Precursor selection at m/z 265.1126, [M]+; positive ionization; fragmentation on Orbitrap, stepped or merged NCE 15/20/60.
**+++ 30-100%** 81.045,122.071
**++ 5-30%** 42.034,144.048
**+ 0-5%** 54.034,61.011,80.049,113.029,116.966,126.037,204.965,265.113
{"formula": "C12H17N4OS+", "precursor_ion": "C12H17N4OS+", "fragments": "144.048 C6H10NOS+; 126.037 C6H8NS+; 122.071 C6H8N3+; 113.029 C5H7NS+", "class": "Pyrimidines and pyrimidine derivatives", "smiles": "Cc1ncc(C[n+]2csc(CCO)c2C)c(N)n1", "name": "thiamine", "reported_from": "Escherichia coli, Homo sapiens, Trigonella foenum-graecum and others"}
